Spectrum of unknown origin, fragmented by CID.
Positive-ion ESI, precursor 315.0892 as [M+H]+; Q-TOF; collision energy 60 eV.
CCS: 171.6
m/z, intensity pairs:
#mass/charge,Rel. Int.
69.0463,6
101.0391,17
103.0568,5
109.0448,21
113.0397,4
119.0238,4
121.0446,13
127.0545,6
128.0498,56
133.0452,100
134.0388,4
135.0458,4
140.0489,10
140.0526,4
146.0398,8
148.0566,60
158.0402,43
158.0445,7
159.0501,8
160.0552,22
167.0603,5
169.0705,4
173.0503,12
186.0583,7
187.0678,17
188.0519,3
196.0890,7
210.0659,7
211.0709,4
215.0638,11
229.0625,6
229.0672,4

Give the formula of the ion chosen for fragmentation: C15H12FN4O3+. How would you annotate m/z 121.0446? C8H6F+. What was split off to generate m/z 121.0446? C7H6N4O3. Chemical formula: C15H11FN4O3. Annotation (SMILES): n1c(C=Cc2ccccc2F)c(O)nc2c1c(=O)[nH]c(=O)n2C.
